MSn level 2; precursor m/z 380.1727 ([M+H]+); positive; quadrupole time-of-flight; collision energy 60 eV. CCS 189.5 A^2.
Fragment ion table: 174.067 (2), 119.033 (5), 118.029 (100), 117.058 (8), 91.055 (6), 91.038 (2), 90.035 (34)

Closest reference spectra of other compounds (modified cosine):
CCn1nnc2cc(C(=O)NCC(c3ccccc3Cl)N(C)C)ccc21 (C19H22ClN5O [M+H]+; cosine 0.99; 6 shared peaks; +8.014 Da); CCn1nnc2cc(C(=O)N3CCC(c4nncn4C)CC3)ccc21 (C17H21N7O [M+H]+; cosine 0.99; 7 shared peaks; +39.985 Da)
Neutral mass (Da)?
379.1644
Candidate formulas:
C15H30ClF3NO2P (-0.1 ppm), C20H21N5O3 (+2.6 ppm), C15H21F4N5O2 (+6.0 ppm); 76 CHNOPSFCl formulas within 10 ppm
Write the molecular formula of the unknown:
C20H21N5O3
What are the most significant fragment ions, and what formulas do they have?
118.029 C7H4NO+, 117.058 C8H7N+, 91.055 C7H7+, 90.035 C6H4N+
Molecular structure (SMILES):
CCn1nnc2cc(C(=O)N3CC(C(=O)N(C)C)Oc4ccccc43)ccc21
